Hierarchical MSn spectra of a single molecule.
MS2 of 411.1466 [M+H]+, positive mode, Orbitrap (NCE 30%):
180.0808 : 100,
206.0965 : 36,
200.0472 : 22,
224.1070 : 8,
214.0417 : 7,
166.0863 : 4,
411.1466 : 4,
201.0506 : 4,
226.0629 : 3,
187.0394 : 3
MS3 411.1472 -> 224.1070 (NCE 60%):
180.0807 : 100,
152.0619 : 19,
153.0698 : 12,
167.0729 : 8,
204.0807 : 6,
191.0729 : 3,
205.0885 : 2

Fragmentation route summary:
C23H24ClN2O3+ -(C8H10ClNO2)-> C15H14NO+
formula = C23H23ClN2O3
smiles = COc1cc(NCC(O)Cn2c3ccccc3c3ccccc32)c(OC)cc1Cl
